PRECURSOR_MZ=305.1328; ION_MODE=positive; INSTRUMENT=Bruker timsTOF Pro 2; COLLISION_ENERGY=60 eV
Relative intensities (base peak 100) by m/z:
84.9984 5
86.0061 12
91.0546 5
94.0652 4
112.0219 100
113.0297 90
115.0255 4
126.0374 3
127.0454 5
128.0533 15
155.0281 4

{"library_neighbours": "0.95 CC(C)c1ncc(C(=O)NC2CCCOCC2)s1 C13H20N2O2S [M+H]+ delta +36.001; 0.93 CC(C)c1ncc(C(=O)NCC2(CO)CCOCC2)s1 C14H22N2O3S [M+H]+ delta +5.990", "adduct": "[M+H]+", "neutral_mass": "304.1245", "formula": "C16H20N2O2S", "fragments": "128.0533 C6H10NS+; 113.0297 C5H7NS+; 112.0219 C5H6NS+", "groups": "amide; alcohol; benzene ring; thiazole", "smiles": "CC(C)c1ncc(C(=O)NC(CO)Cc2ccccc2)s1"}
